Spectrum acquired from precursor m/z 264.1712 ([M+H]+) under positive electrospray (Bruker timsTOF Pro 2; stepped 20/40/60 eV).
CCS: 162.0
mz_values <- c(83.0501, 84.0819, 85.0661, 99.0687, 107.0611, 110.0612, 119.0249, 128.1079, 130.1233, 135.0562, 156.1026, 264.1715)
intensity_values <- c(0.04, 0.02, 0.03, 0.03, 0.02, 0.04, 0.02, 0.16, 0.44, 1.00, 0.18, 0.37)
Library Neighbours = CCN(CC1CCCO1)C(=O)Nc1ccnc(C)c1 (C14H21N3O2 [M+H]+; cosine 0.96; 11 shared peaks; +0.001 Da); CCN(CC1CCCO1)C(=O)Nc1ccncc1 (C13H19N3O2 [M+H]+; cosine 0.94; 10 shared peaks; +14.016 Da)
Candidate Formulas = C7H21N9S (-0.5 ppm), C14H21N3O2 (+2.1 ppm), C11H22FN3O3 (-2.3 ppm), C13H26ClNO2 (-4.9 ppm); 7 CHNOPSFCl formulas within 10 ppm
Formula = C14H21N3O2
Fragments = 156.1026 C8H14NO2+, 135.0562 C7H7N2O+, 130.1233 C7H16NO+
Smiles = CCN(CC1CCCO1)C(=O)Nc1ccncc1C
Name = 3-ethyl-1-(3-methylpyridin-4-yl)-3-[(oxolan-2-yl)methyl]urea
